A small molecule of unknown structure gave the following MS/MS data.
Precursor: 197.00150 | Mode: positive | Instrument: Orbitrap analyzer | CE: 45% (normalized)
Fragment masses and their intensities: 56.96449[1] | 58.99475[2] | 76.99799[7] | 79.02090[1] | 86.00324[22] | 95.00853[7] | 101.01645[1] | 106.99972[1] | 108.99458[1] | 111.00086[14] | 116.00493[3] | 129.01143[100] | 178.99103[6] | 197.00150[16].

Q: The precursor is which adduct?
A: [M+H]+
Q: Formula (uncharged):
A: C7H4N2O3S
Q: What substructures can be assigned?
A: carboxylic acid; thiazole; pyrimidine
Q: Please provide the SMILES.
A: O=C(O)c1cnc2sccn2c1=O
